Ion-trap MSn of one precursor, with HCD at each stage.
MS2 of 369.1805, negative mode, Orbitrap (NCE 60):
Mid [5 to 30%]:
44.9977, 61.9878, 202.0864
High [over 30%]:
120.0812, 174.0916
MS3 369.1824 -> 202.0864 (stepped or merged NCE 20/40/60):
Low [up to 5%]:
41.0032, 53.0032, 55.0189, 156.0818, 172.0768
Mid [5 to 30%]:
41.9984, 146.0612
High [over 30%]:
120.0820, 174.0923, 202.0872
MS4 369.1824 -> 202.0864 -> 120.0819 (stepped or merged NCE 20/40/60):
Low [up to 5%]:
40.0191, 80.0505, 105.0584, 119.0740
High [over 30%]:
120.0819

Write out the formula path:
C21H25N2O4- -(C9H13NO2)-> C12H12NO2- -(C4H2O2)-> C8H10N-
Question: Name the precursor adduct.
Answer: [M+HCOO]-
Question: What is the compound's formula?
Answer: C20H24N2O2
Question: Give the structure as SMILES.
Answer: Cc1cc(C)cc(NC(=O)CCC(=O)Nc2cc(C)cc(C)c2)c1
